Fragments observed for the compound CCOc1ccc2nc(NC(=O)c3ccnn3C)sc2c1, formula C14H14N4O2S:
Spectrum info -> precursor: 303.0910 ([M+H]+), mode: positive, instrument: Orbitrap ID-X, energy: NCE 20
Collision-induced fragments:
83.0602 = 35
109.0395 = 261
221.0382 = 268
285.0809 = 54
303.0913 = 1000
